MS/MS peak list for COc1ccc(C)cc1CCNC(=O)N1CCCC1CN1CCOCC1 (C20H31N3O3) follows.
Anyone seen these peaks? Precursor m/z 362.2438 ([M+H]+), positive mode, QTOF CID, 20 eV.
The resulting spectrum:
|peak|ProductMz|I(rel)|Annotation|
|---:|---:|---:|---:|
|1|84.0816|0.092|C5H10N+|
|2|171.1500|0.791|C9H19N2O+|
|3|197.1295|0.037|C10H17N2O2+|
|4|275.1764|0.154|C16H23N2O2+|
|5|362.2446|1.000|C20H32N3O3+|
